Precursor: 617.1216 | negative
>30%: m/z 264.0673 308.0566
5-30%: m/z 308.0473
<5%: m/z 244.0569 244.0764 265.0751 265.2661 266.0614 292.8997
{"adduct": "[2M-H]-", "formula": "C12H14F3NO3S", "smiles": "CCC(C)C(NC(=O)c1ccc(C(=O)O)s1)C(F)(F)F", "instrument": "Bruker timsTOF Pro 2", "collision_energy": "20/40/60 eV combined", "ccs": "241.1"}
